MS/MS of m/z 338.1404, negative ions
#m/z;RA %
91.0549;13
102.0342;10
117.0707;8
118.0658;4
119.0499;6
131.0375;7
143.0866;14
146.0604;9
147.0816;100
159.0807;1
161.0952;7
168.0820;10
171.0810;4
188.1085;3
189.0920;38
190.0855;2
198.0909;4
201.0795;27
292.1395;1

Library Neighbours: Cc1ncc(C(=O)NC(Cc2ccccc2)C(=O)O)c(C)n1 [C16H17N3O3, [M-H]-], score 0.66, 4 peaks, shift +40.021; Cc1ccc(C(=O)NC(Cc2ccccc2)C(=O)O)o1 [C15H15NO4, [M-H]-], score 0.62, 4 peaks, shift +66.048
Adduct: [M-H]-
Formula: C20H21NO4
Precursor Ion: C20H20NO4-
Smiles: O=C(O)CN(Cc1ccccc1)C(=O)c1cccc(C2CCOC2)c1
Instrument: Bruker timsTOF Pro 2
Collision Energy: 40 eV
Ccs: 185.9
